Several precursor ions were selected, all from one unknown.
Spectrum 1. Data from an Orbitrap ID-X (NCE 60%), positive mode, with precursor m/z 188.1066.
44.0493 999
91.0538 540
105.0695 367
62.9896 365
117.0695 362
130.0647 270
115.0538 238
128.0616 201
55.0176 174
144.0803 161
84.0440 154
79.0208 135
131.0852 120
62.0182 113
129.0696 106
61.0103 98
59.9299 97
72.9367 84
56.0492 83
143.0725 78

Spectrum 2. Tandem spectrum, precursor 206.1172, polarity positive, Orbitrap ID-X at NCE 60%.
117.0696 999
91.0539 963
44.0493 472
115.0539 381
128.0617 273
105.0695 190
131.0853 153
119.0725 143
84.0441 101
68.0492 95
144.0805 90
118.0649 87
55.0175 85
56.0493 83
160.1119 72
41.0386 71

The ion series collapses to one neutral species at 205.1099 from 188.1066 as [M+H-H2O]+, 205.1099 from 206.1172 as [M+H]+.
1. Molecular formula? C12H15NO2
2. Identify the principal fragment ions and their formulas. from the [M+H]+ precursor, 128.0617 C10H8+, 117.0696 C9H9+, 115.0539 C9H7+, 91.0539 C7H7+, 44.0493 C2H6N+
3. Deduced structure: O=C(O)C1CNCC(c2ccccc2)C1
